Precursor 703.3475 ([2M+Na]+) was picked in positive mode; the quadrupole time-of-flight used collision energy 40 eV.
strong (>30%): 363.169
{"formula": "C20H24N2O3", "fragments": "363.169 C20H24N2NaO3+"}
